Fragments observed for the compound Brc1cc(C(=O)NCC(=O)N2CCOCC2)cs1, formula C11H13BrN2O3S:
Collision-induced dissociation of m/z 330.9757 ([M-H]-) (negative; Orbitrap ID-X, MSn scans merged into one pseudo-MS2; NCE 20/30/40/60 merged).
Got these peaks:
Ion m/z,norm. int.
72.0089,3
78.9185,100
80.9799,5
100.0037,3
135.9862,2
163.9809,8
169.0610,10
199.9176,3
243.9069,34
251.0492,3
261.9177,8
330.9754,31
